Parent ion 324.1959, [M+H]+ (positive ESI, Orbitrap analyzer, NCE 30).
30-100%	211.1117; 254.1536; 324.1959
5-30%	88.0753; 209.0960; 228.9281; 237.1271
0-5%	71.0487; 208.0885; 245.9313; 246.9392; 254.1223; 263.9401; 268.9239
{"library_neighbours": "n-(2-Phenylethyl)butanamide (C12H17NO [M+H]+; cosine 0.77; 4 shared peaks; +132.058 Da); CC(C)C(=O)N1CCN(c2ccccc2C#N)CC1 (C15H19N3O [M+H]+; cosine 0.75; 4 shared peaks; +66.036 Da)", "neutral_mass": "323.1885", "candidate_formulas": "C21H25NO2 (+0.3 ppm), C14H25N7S (-1.8 ppm), C13H29N3O4S (+2.3 ppm), C16H28F3NS (-2.6 ppm); 11 CHNOPSFCl formulas within 5 ppm", "formula": "C21H25NO2", "fragments": "254.1536 C17H20NO+, 237.1271 C17H17O+, 211.1117 C15H15O+", "groups": "amide, methoxy, benzene ring", "smiles": "c1cc(OC)ccc1-c1cccc2c1CCN(C(=O)CCC)C2C", "name": "1-[5-(4-METHOXYPHENYL)-1-METHYL-1,2,3,4-TETRAHYDROISOQUINOLIN-2-YL]BUTAN-1-ONE"}
